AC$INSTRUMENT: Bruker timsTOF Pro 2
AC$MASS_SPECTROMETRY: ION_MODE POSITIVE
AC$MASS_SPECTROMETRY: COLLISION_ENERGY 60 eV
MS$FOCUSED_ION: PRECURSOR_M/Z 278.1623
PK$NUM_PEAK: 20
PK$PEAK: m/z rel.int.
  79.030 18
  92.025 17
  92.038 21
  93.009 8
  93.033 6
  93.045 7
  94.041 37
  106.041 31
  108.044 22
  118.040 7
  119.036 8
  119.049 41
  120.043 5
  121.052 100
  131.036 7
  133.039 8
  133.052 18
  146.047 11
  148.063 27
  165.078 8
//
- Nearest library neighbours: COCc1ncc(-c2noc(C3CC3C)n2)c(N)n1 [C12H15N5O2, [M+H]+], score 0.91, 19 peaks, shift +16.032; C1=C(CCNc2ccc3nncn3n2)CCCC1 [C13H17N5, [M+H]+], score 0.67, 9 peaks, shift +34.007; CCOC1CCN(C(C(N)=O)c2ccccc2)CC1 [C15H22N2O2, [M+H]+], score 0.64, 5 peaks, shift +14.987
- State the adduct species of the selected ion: [M+H]+
- Which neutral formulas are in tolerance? C12H24ClN3O2 (-2.5 ppm), C13H19N5O2 (+4.1 ppm), C8H19F4N5O (+8.8 ppm), C12H23NO6 (+9.0 ppm), C10H20F5N3 (-9.8 ppm); 11 CHNOPSFCl formulas within 10 ppm
- What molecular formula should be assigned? C13H19N5O2
- SMILES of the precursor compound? CCC(C)Cc1nc(-c2cnc(COC)nc2N)no1
